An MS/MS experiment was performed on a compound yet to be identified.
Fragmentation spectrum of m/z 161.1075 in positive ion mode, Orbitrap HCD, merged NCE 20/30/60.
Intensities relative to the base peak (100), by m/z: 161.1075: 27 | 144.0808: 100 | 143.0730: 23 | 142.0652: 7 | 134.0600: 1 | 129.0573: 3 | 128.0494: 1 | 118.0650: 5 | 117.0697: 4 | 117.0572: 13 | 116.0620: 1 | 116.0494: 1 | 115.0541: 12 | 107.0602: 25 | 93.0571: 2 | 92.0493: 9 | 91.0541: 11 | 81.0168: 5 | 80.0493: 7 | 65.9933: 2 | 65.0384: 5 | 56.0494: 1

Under [M+H]+, neutral M equals 161.1075 - 1.0073 = 160.1002 Da.
Formula: C10H12N2 | error +1.1 ppm | RDBE 6 | only hit within 5 ppm
Peak-by-peak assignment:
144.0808 C10H10N+, loss of ammonia (H3N)
143.0730 C10H9N+, loss of H4N
117.0572 C8H7N+, loss of C2H6N
115.0541 C9H7+, loss of CH6N2
107.0602 C6H7N2+, loss of C4H6
What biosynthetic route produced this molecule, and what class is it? Alkaloids / Nicotinic acid alkaloids / Pyridine alkaloids
Family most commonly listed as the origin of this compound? Solanaceae
Which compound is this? Anatabine, C10H12N2, SMILES C1=CCC(c2cccnc2)NC1.
